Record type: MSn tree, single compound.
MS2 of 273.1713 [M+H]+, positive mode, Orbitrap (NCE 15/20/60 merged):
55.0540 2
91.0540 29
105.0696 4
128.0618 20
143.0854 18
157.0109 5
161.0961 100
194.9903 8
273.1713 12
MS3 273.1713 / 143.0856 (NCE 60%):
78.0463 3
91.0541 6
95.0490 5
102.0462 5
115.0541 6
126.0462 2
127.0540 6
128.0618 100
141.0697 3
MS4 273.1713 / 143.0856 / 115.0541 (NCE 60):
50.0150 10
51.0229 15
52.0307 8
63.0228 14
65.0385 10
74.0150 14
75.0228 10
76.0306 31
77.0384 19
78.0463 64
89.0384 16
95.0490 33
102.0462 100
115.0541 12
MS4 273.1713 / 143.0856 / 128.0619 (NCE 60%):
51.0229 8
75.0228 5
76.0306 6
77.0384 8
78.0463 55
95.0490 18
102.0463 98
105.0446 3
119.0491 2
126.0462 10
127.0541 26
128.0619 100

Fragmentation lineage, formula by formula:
C15H21N4O+, minus C4H10N4O gives C11H11+, minus C2H4 gives C9H7+
C15H21N4O+, minus C4H10N4O gives C11H11+, minus CH3 gives C10H8+
- Composition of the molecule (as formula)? C15H20N4O
- Connectivity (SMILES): CC(C)(C)c1ccccc1C(=O)N(C)Cc1ncn[nH]1
